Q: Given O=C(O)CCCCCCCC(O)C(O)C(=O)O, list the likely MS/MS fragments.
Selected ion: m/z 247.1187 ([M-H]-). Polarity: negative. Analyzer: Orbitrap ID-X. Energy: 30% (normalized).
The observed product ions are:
mz | int (%)
44.998 | 2
72.993 | 10
75.009 | 100
171.103 | 42
185.118 | 9
201.113 | 8
247.118 | 31
